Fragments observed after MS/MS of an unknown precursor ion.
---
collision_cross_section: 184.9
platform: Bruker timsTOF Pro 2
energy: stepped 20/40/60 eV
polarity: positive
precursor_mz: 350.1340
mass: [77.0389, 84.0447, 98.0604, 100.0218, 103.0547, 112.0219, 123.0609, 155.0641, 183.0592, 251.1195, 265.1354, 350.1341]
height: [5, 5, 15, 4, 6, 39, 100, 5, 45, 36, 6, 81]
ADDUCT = [M+H]+
FORMULA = C17H20FN3O2S
SMILES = Cc1cc(CNC(=O)CN2CCOC(c3nccs3)C2)ccc1F
